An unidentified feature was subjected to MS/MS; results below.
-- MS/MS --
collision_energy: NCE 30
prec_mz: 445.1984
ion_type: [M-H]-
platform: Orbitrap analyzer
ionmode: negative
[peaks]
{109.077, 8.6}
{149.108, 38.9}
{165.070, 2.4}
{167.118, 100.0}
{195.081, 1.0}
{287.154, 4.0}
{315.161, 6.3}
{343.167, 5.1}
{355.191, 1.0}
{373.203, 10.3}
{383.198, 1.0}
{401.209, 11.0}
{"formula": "C24H26N6O3", "groups": "carboxylic acid; alcohol; benzene ring; imidazole", "smiles": "CCCc1nc(C(C)(C)O)c(C(=O)O)n1Cc1ccc(-c2ccccc2-c2nn[nH]n2)cc1", "name": "Olmesartan"}
